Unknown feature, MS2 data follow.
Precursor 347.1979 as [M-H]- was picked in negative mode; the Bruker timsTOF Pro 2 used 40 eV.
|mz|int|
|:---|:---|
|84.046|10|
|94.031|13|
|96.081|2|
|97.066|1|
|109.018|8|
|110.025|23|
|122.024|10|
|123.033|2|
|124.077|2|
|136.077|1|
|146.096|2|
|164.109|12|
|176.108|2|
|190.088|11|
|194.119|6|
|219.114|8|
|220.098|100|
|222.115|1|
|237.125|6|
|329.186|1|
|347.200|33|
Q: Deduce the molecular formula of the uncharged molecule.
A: C19H28N2O4
Q: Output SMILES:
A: C1C(C(=O)NC2CC23CCOCC3)C1C(=O)NC1CC12CCOCC2
